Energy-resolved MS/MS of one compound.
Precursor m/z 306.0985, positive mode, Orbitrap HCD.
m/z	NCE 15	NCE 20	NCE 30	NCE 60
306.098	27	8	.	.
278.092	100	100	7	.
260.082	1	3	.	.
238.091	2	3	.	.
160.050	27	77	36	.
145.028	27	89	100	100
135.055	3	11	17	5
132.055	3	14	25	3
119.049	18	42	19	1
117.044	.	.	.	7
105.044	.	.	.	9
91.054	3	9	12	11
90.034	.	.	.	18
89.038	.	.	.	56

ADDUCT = [M+H]+
FRAGMENTS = 145.028 C9H5O2+; 119.049 C8H7O+; 91.054 C7H7+; 90.034 C6H4N+; 89.038 C7H5+
FORMULA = C16H11N5O2
SMILES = O=C(Nc1cccc(-c2nn[nH]n2)c1)c1cc2ccccc2o1
NAME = N-[3-(1H-1,2,3,4-tetrazol-5-yl)phenyl]-1-benzofuran-2-carboxamide
